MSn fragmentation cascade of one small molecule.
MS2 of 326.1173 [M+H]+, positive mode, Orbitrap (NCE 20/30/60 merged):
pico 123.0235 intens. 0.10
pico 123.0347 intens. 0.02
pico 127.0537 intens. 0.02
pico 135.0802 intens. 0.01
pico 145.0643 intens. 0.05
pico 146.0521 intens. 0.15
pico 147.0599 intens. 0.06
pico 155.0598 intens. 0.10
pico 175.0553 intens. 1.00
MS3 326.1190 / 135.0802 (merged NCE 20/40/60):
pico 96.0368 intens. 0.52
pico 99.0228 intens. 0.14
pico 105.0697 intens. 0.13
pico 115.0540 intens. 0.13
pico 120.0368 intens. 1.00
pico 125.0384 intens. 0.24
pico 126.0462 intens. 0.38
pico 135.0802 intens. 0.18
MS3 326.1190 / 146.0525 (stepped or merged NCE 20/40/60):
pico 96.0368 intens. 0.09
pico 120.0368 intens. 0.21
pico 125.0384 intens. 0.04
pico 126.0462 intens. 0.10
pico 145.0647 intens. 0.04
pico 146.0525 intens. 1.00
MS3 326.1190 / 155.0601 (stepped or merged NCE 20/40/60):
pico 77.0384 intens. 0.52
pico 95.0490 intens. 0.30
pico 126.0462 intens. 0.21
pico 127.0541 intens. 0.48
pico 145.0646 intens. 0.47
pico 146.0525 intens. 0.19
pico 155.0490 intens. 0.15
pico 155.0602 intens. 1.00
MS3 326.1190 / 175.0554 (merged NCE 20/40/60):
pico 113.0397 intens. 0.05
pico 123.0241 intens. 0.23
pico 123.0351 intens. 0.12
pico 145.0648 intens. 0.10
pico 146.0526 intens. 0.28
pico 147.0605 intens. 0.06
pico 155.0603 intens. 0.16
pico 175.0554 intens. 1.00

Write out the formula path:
C19H17FNO3+, minus C9H10NO3 gives C10H7F+
C19H17FNO3+, minus C8H9NO2 gives C11H8FO+
1. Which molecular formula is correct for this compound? C19H16FNO3
2. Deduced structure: O=C(O)c1ccc(CNCc2ccc(-c3ccccc3F)o2)cc1
